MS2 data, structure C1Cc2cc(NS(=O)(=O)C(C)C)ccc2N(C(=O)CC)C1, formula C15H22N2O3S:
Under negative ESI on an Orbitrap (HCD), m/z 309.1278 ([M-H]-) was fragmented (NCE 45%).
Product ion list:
|| mz || Intensity || annotation ||
|| 202.110 || 999 || C12H14N2O- ||
|| 203.118 || 564 || C12H15N2O- ||
|| 309.127 || 174 || C15H21N2O3S- ||
|| 173.071 || 61 || C10H9N2O- ||
|| 266.072 || 24 || C12H14N2O3S- ||
